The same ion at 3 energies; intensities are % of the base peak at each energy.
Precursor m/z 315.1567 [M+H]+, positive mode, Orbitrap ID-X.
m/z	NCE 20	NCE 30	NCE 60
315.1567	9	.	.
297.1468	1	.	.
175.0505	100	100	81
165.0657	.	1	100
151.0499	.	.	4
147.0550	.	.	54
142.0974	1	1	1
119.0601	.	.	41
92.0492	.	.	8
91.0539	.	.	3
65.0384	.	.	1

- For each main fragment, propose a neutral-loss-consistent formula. 175.0505 C9H7N2O2+, 147.0550 C8H7N2O+, 119.0601 C7H7N2+
- Which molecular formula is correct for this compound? C15H18N6O2
- Annotation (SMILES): CC(C)c1n[nH]c(CNC(=O)c2ccc3[nH]c(=O)n(C)c3c2)n1
